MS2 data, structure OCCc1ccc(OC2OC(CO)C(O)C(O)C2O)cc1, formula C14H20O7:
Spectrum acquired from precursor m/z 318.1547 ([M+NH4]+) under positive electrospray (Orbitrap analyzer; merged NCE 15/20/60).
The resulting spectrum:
**BIG PEAKS (30-100%)** 69.0333 [C4H5O+] 85.0281 [C4H5O2+] 121.0646 [C8H9O+] 127.0387 [C6H7O3+] 145.0494 [C6H9O4+] 180.0869 205.0862 [C12H13O3+] 318.1558
**MID-SIZE PEAKS (5-30%)** 61.0282 [C2H5O2+] 97.0282 [C5H5O2+] 156.1018 163.0600 [C6H11O5+] 187.0754 [C12H11O2+] 229.0860 [C14H13O3+] 265.1074 [C14H17O5+]
